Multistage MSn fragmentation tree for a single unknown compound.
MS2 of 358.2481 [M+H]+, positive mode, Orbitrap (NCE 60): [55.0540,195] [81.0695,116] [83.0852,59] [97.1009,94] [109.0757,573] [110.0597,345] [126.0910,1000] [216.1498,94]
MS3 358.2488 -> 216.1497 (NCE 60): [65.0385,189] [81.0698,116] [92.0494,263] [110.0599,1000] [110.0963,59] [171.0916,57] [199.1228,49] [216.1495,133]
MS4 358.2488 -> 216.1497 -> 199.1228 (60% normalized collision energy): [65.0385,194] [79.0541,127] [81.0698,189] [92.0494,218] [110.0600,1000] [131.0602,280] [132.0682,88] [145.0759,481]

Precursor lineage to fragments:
C21H32N3O2+ -(C8H14O2)-> C13H18N3+ -(H3N)-> C13H15N2+
formula	C21H31N3O2
smiles	O=C(CC1CCCCC1)NC1CCC(C(=O)NCc2ccccn2)CC1
